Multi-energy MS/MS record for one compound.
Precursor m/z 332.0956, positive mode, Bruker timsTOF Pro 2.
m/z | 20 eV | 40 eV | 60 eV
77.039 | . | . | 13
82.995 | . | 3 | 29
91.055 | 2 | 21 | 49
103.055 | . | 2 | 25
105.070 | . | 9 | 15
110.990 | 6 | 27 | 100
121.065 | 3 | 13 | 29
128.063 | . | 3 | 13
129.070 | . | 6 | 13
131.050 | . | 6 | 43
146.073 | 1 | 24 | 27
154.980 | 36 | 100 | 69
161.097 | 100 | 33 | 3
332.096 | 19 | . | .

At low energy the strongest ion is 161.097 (C11H13O+), but at high energy 110.990 (C5H3OS+) outgrows it.
Adduct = [M+H]+
Fragments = 161.097 C11H13O+, 154.980 C6H3O3S+, 146.073 C10H10O+, 131.050 C9H7O+, 129.070 C10H9+, 128.063 C10H8+, 121.065 C8H9O+, 110.990 C5H3OS+
Formula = C17H17NO4S
Smiles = COc1ccccc1C1(CNC(=O)c2ccc(C(=O)O)s2)CC1
